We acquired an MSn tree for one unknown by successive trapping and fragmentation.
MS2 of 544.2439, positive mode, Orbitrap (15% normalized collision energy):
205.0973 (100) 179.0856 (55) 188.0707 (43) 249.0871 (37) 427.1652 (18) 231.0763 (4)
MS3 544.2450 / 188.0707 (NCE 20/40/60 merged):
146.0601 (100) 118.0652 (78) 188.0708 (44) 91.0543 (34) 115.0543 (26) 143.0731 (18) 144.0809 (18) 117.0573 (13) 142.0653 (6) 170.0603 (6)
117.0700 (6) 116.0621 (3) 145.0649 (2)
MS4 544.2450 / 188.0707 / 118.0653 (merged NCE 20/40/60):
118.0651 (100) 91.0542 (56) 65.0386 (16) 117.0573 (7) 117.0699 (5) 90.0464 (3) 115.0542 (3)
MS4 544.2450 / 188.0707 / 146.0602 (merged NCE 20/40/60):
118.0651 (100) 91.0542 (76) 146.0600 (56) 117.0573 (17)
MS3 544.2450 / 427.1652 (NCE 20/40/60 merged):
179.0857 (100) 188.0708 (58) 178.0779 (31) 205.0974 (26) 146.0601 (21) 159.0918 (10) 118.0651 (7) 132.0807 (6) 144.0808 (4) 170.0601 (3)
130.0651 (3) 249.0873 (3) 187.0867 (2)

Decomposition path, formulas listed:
C31H34N3O6+, minus C20H24N2O4 gives C11H10NO2+, minus C3H2O2 gives C8H8N+
C31H34N3O6+, minus C20H24N2O4 gives C11H10NO2+, minus C2H2O gives C9H8NO+
C31H34N3O6+, minus C5H11NO2 gives C26H23N2O4+
Determine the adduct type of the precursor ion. [M+NH4]+. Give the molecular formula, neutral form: C31H30N2O6. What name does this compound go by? Fmoc-D-Trp(Boc)-OH. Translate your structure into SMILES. O(CC1c2ccccc2-c2ccccc21)C(=O)NC(Cc1cn(C(=O)OC(C)(C)C)c2ccccc12)C(=O)O.
